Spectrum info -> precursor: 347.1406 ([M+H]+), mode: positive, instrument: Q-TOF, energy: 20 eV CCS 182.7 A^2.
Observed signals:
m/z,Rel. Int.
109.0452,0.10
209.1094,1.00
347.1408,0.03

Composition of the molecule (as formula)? C18H19FN2O4
Structurally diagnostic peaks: 109.0452 = fluorobenzyl
From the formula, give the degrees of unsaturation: 10
Moieties: urea, benzene ring, aryl fluoride
Propose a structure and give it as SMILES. CN(Cc1ccc(F)cc1)C(=O)NCCOc1ccc2c(c1)OCO2
